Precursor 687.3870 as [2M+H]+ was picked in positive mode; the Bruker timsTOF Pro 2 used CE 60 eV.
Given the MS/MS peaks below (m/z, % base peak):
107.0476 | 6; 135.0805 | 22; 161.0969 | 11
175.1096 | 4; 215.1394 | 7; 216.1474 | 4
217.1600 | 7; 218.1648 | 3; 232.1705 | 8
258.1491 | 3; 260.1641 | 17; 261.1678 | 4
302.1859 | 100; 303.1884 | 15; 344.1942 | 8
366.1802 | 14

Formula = C19H25N3O3
Name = 4-[2-(4-ethoxyphenyl)ethyl]-1-(5-methyl-1,2,4-oxadiazole-3-carbonyl)piperidine
Smiles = CCOc1ccc(CCC2CCN(C(=O)c3noc(C)n3)CC2)cc1
